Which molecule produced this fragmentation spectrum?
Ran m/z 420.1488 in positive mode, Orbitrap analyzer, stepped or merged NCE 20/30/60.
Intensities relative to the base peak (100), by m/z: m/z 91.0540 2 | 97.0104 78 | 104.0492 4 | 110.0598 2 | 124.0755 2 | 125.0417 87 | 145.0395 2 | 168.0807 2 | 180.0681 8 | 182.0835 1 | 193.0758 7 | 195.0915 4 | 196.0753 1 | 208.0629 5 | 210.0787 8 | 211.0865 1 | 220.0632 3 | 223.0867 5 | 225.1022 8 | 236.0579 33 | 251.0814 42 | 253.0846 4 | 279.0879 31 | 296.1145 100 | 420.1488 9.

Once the [M+H]+ adduct is accounted for, M = 420.1488 - 1.0073 = 419.1415 Da.
80 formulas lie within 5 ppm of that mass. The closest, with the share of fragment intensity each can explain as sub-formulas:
C22H21N5O2S -0.2 ppm, 100%
C13H23FN9O2PS -0.4 ppm, 98%
C17H22ClN9S +1.9 ppm, 99%
Note: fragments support C22H21N5O2S best. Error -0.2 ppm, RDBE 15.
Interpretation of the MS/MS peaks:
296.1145 C15H14N5O2+, loss of C7H8S
279.0879 C15H11N4O2+, loss of C7H11NS
125.0417 C7H9S+, loss of C15H13N5O2
97.0104 C5H5S+, loss of C17H17N5O2
It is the C22H21N5O2S compound drawn as CCC(NC(=O)c1nnn(-c2ccccc2OC)c1-c1ccccn1)c1cccs1.
Spatial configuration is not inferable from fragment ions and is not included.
